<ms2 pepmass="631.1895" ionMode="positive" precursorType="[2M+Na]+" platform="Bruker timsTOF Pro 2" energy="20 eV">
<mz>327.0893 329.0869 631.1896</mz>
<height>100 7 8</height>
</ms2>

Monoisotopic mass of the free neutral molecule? 304.0994
Which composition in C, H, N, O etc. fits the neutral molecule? C14H16N4O2S
